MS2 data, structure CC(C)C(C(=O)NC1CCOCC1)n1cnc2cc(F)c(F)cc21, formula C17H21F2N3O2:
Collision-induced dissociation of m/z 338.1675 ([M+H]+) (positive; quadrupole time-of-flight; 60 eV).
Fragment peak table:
DOMINANT, 30-100%: 155.0417 [C7H5F2N2+]
INTERMEDIATE, 5-30%: 67.0543 [C5H7+] 83.0497 [C5H7O+] 101.0201 128.0308 135.0353 [C7H4FN2+]
MINOR, 0-5%: 85.0652 [C5H9O+] 108.0244
Ion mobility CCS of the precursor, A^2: 182.6
